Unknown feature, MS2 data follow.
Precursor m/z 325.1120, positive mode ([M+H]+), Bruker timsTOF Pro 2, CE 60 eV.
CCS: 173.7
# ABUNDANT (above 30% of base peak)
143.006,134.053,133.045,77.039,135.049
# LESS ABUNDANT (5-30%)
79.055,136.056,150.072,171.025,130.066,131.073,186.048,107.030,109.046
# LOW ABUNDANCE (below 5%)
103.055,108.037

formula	C16H18ClFN2O2
groups	alcohol; urea; benzene ring; aryl fluoride; aryl chloride
smiles	O=C(NC1C=CC(CO)C1)NC1CC1c1c(F)cccc1Cl
